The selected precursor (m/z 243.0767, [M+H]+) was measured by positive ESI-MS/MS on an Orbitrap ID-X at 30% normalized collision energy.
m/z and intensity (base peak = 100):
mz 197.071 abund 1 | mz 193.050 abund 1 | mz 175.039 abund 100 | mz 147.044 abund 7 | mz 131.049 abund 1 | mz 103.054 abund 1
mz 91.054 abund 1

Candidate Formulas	C5H12ClFN6O2 (0.0 ppm), C13H10N2O3 (+1.2 ppm), C6H16ClN4O2P (-2.1 ppm), C10H14ClF3O (+3.7 ppm), C9H14F3O2P (+4.4 ppm); 10 CHNOPSFCl formulas within 5 ppm
Formula	C13H10N2O3
Smiles	O=C(O)c1oc2ccccc2c1Cn1cccn1
